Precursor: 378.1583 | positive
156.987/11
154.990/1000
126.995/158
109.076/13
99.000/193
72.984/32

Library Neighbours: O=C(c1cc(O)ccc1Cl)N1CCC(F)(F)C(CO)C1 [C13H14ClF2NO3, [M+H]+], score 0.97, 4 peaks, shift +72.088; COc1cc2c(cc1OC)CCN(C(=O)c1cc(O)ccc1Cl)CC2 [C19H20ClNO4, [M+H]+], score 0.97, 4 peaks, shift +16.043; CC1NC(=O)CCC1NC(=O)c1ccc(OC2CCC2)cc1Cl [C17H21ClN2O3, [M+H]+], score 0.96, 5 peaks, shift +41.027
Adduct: [M+H]+
Candidate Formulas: C12H30Cl2N5O2P (-1.0 ppm), C19H24ClN3O3 (+1.1 ppm), C17H20FN5O4 (+2.9 ppm), C10H25FN5O7P (+9.2 ppm); 95 CHNOPSFCl formulas within 10 ppm
Formula: C19H24ClN3O3
Fragments: 154.990 C7H4ClO2+; 126.995 C6H4ClO+; 99.000 C5H4Cl+
Smiles: N(C(=O)c1ccc(OC(C)C)cc1Cl)C1CCOC1c1cn(C)nc1C
Instrument: Bruker timsTOF Pro 2
Collision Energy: 60 eV
Ccs: 199.7
